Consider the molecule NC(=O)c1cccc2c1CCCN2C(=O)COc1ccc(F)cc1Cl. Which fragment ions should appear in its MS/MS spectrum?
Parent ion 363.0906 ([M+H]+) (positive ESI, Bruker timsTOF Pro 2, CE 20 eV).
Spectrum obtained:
Minor (below 5%):
146.061	160.076	177.103 [C10H13N2O+]
Intermediate (5-30%):
174.092	175.091	176.095 [C10H12N2O+]	189.103
Dominant (above 30% of base peak):
217.098	218.106	363.091 [C18H17ClFN2O3+]
CCS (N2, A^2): 183.0
